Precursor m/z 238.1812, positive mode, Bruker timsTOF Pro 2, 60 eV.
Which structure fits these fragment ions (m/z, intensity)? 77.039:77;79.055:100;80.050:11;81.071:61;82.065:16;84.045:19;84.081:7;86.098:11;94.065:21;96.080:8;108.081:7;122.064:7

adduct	[M+H-H2O]+
formula	C14H25NO3
smiles	CC1(C)CN(C(=O)CC(C)(O)C2CC2)CCCO1
